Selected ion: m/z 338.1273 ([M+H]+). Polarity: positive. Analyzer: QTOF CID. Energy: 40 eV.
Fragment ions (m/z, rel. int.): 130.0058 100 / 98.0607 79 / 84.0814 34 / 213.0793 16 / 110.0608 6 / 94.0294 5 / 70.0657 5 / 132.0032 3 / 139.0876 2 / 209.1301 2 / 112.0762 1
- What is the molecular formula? C16H20ClN3O3
- Anything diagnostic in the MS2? 84.0814 = tetrahydropyridinium (piperidine type)
- How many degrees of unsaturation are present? 8
- Which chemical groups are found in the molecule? amide, lactam, pyridine, piperidine, aryl chloride
- Assigned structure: C1(C(=O)N2CCC(Oc3cncc(Cl)c3)CC2)CCCC(=O)N1
- Annotated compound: 6-{4-[(5-chloropyridin-3-yl)oxy]piperidine-1-carbonyl}piperidin-2-one
